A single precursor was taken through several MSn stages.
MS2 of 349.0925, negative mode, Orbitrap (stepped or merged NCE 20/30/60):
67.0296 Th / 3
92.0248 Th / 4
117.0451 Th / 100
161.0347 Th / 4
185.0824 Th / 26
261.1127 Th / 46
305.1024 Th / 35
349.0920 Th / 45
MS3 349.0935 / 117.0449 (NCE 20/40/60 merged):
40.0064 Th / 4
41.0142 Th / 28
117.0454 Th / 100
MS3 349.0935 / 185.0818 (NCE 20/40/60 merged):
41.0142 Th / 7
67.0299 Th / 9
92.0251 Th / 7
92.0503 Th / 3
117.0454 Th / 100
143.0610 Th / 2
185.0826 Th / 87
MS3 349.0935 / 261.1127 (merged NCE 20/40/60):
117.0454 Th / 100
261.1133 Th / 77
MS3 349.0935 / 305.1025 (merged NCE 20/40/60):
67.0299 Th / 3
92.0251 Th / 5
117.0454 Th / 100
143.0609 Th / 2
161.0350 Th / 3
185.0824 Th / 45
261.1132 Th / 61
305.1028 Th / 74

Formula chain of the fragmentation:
C18H13N4O4-, minus C2O4 gives C16H13N4-
C18H13N4O4-, minus CO2 gives C17H13N4O2-
Adduct: [M-H]-
Formula: C18H14N4O4
Smiles: O=C(O)c1ccc(Nc2ccnc(Nc3cccc(C(=O)O)c3)n2)cc1
